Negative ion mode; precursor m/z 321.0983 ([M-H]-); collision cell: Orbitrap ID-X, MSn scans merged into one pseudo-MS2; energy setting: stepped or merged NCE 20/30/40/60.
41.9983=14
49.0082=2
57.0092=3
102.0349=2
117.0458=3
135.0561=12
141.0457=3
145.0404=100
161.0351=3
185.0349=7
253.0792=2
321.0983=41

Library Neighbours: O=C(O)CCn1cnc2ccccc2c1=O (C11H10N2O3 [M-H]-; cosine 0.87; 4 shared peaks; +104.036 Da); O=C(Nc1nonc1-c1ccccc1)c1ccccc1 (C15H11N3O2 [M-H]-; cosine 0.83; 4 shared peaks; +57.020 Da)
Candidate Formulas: C8H20ClFN4O6 (+0.1 ppm), C14H20F2O4S (+1.7 ppm), C17H14N4O3 (-3.1 ppm), C9H21ClF2N4O2S (+4.3 ppm); 31 CHNOPSFCl formulas within 5 ppm
Formula: C17H14N4O3
Smiles: O=C(Cn1cnc2ccccc2c1=O)NNC(=O)c1ccccc1
